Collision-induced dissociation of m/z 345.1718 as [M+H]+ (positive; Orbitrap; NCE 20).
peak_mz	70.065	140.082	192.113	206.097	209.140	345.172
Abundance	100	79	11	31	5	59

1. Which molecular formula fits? C18H21FN4O2
2. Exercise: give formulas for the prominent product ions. 209.140 C10H17N4O+, 206.097 C12H13FNO+, 192.113 C10H14N3O+, 140.082 C6H10N3O+, 70.065 C4H8N+
3. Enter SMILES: CN(C)c1ccc(OC2CCN(C(=O)Cc3ccc(F)cc3)C2)nn1
